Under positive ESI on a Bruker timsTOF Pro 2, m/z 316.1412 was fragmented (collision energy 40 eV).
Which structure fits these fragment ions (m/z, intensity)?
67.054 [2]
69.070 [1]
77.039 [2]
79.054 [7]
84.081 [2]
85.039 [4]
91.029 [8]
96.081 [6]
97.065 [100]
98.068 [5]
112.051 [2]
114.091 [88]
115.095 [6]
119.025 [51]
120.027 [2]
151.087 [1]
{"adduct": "[M+H]+", "formula": "C15H17N5O3", "smiles": "Cc1noc(C(NC(=O)c2ccc(C#N)[nH]2)C2CCOCC2)n1"}
